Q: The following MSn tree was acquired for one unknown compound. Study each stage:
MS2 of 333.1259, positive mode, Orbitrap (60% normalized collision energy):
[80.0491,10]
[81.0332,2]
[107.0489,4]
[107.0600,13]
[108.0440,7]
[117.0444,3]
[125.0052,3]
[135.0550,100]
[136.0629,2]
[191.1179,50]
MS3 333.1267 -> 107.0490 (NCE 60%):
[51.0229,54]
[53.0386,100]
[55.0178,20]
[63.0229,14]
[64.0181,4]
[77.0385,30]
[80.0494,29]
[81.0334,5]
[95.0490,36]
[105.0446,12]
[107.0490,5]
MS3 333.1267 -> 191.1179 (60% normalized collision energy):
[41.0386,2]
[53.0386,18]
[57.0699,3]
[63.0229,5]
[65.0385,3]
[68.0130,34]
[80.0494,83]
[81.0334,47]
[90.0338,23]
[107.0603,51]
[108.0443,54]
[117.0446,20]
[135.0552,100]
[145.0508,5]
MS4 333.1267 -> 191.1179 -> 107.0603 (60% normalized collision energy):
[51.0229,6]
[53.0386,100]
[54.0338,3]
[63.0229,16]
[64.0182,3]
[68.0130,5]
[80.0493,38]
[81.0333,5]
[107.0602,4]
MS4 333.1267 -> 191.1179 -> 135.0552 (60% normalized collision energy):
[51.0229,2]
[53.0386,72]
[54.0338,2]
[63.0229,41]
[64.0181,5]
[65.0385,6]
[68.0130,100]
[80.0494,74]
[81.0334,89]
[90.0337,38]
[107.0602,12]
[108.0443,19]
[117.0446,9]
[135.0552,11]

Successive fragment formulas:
C17H21N2O3S+ -(C10H14N2O2S)-> C7H7O+
C17H21N2O3S+ -(C6H6O2S)-> C11H15N2O+ -(C5H8O)-> C6H7N2+
C17H21N2O3S+ -(C6H6O2S)-> C11H15N2O+ -(C4H8)-> C7H7N2O+
1. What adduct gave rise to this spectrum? [M+H]+
2. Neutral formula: C17H20N2O3S
3. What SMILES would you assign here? CCCCOc1ccc(C=NNS(=O)(=O)c2ccccc2)cc1
